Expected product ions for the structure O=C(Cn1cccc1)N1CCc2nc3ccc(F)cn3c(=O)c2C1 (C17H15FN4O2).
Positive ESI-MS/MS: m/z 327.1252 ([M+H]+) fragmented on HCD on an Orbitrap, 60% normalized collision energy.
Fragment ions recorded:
strong (>30%): 80.049 [C5H6N+] 149.051 [C8H6FN2+] 175.067 [C10H8FN2+] 191.061 [C10H8FN2O+]
medium (5-30%): 82.065 [C5H8N+] 114.035 137.051 [C7H6FN2+] 155.060 [C10H7N2+] 163.067 [C9H8FN2+] 174.059 [C10H7FN2+] 203.062 [C11H8FN2O+]
weak (<5%): 53.039 55.018 [C3H3O+] 81.033 [C5H5O+] 130.029 [C8H4NO+] 134.071
